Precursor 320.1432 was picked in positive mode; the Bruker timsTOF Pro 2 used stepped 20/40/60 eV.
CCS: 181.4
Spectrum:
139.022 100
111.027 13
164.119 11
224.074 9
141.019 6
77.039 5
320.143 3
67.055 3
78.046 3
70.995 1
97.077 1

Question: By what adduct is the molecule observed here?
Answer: [M+H]+
Question: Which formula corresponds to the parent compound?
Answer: C16H21N3O2S
Question: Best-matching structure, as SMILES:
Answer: c1(C2OCCC2NC(=O)c2cc(C)sc2C)cnn(C)c1C
Question: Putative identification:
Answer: N-[(2R,3S)-2-(1,5-dimethyl-1H-pyrazol-4-yl)oxolan-3-yl]-2,5-dimethylthiophene-3-carboxamide
